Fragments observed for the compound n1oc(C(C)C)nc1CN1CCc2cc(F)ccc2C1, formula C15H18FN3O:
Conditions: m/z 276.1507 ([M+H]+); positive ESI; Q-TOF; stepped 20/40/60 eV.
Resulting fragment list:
91.054|4
109.045|4
115.055|11
123.061|9
135.061|11
137.076|7
147.066|5
148.056|7
149.064|7
162.072|5
164.088|100
189.083|7
